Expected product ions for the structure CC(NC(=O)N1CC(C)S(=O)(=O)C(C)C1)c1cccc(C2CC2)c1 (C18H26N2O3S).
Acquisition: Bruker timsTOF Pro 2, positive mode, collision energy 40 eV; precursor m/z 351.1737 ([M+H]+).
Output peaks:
Intermediate (5-30%): 70.066 [C4H8N+] / 91.055 [C7H7+] / 99.104 [C6H13N+] / 130.078 [C10H10+]
Dominant (30-100%): 117.070 [C9H9+] / 145.101 [C11H13+] / 164.074 [C6H14NO2S+]
CCS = 188.8
